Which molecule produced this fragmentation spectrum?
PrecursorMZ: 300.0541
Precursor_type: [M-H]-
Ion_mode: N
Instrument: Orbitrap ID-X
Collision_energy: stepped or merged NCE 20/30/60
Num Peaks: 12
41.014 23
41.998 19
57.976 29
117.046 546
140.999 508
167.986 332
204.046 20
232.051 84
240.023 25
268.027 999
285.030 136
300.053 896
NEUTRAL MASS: 301.0618
PRECURSOR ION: C15H11ClN3O2-
FRAGMENTS: 285.030 C14H8ClN3O2-; 268.027 C14H7ClN3O-; 232.051 C14H6N3O-; 167.986 C7H3ClNO2-; 117.046 C7H5N2-
NEUTRAL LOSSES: CH3 (a methyl radical) to 285.030; CH4O (methanol) to 268.027
FORMULA: C15H12ClN3O2
RDBE: 11
GROUPS: amide; methoxy; benzene ring; pyrazole; aryl chloride
SMILES: COc1ccc(Cl)cc1NC(=O)c1n[nH]c2ccccc12
NAME: N-(5-chloro-2-methoxyphenyl)-1H-indazole-3-carboxamide
